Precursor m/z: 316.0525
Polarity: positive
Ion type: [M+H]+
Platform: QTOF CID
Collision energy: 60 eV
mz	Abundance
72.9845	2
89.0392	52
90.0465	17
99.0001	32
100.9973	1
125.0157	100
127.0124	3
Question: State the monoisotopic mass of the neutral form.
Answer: 315.0444
Question: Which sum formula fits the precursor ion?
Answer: C12H15ClN3O3S+
Question: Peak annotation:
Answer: 125.0157 C7H6Cl+, 90.0465 C7H6+, 89.0392 C7H5+
Question: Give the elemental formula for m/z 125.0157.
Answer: C7H6Cl+
Question: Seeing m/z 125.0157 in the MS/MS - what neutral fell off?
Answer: C5H9N3O3S
Question: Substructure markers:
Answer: 125.0157 = chlorobenzyl
Question: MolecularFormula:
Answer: C12H14ClN3O3S
Question: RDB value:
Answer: 7
Question: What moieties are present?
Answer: sulfonamide, benzene ring, aryl chloride
Question: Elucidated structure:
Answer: Cc1nc(CN(C)S(=O)(=O)c2ccc(Cl)cc2C)no1
Question: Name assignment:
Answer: 4-chloro-N,2-dimethyl-N-[(5-methyl-1,2,4-oxadiazol-3-yl)methyl]benzene-1-sulfonamide
